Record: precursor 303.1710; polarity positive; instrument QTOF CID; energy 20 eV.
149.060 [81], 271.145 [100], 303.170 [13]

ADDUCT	[M+H]+
FORMULA	C17H22N2O3
FRAGMENTS	271.145 C16H19N2O2+; 149.060 C9H9O2+
SMILES	O(C)Cc1ccccc1C(=O)N1CCC2(CC1)CNC(=O)C2
